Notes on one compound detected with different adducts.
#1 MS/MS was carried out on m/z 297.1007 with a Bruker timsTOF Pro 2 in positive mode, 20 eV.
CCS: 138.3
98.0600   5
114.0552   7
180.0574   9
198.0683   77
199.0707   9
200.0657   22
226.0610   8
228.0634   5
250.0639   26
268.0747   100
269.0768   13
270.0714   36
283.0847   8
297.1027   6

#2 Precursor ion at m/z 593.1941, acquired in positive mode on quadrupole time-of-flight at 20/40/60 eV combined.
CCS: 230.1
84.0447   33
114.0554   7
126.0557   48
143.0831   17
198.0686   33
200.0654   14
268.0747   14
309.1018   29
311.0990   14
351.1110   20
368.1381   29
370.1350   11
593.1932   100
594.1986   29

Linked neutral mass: 296.0934 from 297.1007 as [M+H]+, 296.0934 from 593.1941 as [2M+H]+
1. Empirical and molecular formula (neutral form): C14H17ClN2O3
2. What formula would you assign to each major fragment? from the [2M+H]+ precursor, 198.0686 C10H13ClNO+, 143.0831 C6H11N2O2+, 126.0557 C6H8NO2+, 114.0554 C5H8NO2+, 84.0447 C4H6NO+
3. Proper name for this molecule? 3-[2-(3-chlorophenyl)morpholine-4-carbonyl]azetidin-3-ol
4. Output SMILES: C(=O)(N1CCOC(c2cccc(Cl)c2)C1)C1(O)CNC1
